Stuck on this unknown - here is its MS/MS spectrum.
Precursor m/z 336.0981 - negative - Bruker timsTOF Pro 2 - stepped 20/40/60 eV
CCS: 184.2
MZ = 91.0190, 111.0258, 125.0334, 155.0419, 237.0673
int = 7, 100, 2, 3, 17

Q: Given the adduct [M-H]-, what is the neutral mass? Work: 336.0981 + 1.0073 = 337.1054 Da.
Of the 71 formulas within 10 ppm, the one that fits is C13H15F4N3O3 (+1.3 ppm, RDBE 6).
Working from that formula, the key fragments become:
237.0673 C11H10FN2O3-, loss of C2H4F3N
91.0190 C6H3O-, loss of C7H11F4N3O2
Rough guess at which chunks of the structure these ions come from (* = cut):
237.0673 *C(=O)CNC(=O)NCCOc1ccc(F)cc1
91.0190 *Oc1ccc(*)cc1
Match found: C13H15F4N3O3 / O=C(CNC(=O)NCCOc1ccc(F)cc1)NCC(F)(F)F
